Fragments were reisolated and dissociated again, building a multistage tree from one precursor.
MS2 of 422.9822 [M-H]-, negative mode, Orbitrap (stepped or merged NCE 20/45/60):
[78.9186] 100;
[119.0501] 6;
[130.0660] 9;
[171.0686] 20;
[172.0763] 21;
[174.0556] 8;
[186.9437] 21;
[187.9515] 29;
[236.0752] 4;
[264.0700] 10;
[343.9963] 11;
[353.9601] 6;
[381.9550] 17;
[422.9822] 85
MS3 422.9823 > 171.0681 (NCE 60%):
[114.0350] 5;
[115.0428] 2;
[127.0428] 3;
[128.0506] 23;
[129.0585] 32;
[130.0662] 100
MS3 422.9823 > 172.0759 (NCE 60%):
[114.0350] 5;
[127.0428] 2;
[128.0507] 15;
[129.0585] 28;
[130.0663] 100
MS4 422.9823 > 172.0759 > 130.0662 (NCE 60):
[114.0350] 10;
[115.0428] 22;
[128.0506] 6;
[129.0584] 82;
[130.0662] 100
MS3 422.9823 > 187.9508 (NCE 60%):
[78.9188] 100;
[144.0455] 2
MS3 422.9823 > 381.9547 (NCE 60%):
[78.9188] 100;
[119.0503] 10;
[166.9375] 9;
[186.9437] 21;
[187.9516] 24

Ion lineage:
C17H13BrFN2O3S- -(C6H4BrFNO2S)-> C11H9NO-
C17H13BrFN2O3S- -(C6H3BrFNO2S)-> C11H10NO- -(C2H2O)-> C9H8N-
C17H13BrFN2O3S- -(C11H9NO3S)-> C6H4BrFN-
C17H13BrFN2O3S- -(C2H3N)-> C15H10BrFNO3S-
Q: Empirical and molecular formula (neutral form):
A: C17H14BrFN2O3S
Q: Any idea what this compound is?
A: N-(4-BROMO-2-FLUOROPHENYL)-4-(3,5-DIMETHYL-1,2-OXAZOL-4-YL)BENZENE-1-SULFONAMIDE
Q: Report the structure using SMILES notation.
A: O=S(=O)(Nc1ccc(Br)cc1F)c1ccc(-c2c(C)noc2C)cc1
